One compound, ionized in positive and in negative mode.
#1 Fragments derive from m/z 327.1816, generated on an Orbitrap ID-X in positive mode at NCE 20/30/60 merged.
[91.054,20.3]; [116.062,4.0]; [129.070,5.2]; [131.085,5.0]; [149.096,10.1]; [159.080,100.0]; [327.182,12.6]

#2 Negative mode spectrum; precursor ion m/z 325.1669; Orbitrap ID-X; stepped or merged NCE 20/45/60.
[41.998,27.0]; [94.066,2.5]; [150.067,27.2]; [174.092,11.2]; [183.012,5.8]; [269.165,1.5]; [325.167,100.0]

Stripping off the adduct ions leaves 326.1743 from 327.1816 as [M+H]+; 326.1742 from 325.1669 as [M-H]-.
{"formula": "C18H22N4O2", "fragments": "from the [M-H]- precursor, 174.092 C11H12NO-, 150.067 C7H8N3O-, 41.998 CNO-", "smiles": "O=C(c1ccc2c(c1)CCCC2)N1CCCCC1c1nc(=O)[nH][nH]1"}
